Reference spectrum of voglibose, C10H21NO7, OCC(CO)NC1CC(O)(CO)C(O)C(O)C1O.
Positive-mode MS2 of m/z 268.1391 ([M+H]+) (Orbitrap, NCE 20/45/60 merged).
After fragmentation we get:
mass/charge;Rel. Int. [%];label
268.1395;100;C10H22NO7+
250.1288;6;C10H20NO6+
116.0705;6;C5H10NO2+
95.0490;9;
92.0704;16;C3H10NO2+
74.0598;16;C3H8NO+
67.0541;9;
